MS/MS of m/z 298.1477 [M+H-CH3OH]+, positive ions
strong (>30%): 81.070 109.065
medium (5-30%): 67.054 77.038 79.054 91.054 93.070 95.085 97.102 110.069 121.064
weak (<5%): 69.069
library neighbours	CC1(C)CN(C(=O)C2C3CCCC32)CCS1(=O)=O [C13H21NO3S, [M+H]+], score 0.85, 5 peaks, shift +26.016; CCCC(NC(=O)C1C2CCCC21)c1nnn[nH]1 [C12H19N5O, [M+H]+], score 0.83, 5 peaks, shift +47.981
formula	C16H27NO4S
fragments	121.064 C8H9O+; 109.065 C7H9O+; 97.102 C7H13+; 95.085 C7H11+; 81.070 C6H9+; 79.054 C6H7+; 77.038 C6H5+; 67.054 C5H7+
rdbe	4
smiles	C1CN(S(=O)(=O)CCC2CCCC2)CCC12CC2C(=O)OC
instrument	Bruker timsTOF Pro 2
collision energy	40 eV
ccs	177.1
